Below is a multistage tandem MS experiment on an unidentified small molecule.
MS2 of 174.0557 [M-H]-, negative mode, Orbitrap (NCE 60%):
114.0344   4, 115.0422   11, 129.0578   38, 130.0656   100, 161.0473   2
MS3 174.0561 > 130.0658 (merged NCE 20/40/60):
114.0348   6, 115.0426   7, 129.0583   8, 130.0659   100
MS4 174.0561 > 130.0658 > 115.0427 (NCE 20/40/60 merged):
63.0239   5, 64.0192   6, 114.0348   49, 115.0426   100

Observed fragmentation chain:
C10H8NO2- -(CO2)-> C9H8N- -(CH3)-> C8H5N-
Formula: C10H9NO2
Smiles: Cc1ccc2[nH]c(C(=O)O)cc2c1
Name: 5-Methyl-1H-indole-2-carboxylic acid
